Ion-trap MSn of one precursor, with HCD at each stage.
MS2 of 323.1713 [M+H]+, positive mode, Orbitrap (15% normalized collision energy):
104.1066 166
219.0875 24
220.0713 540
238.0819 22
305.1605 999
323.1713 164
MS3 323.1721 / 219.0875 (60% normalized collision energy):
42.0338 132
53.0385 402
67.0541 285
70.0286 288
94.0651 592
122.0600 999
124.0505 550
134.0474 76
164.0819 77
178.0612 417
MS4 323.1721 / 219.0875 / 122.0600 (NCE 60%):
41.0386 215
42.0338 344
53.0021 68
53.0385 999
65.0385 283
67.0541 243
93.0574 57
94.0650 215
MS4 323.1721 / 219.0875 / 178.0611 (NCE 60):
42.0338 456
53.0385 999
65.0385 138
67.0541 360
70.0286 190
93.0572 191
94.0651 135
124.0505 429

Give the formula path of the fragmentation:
C15H23N4O4+, minus C5H12O2 gives C10H11N4O2+, minus C3H3N3O gives C7H8NO+
C15H23N4O4+, minus C5H12O2 gives C10H11N4O2+, minus C2H3N gives C8H8N3O2+
Which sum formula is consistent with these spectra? C15H22N4O4. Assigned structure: Cc1[nH]c2cc(=O)[nH]n2c(=O)c1CCC(=O)NC(CO)C(C)C.
